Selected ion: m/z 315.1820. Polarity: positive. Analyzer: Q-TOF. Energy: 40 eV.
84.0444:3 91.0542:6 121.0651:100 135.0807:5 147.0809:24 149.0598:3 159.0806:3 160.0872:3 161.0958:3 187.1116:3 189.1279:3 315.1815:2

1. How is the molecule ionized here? [M+H]+
2. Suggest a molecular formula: C17H22N4O2
3. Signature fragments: 121.0651 = methoxybenzyl; 91.0542 = benzyl/tropylium
4. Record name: 3-[(4-methoxyphenyl)methyl]-1-(1-methyl-1H-1,2,3-triazole-5-carbonyl)piperidine
5. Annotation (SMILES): COc1ccc(CC2CCCN(C(=O)c3cnnn3C)C2)cc1
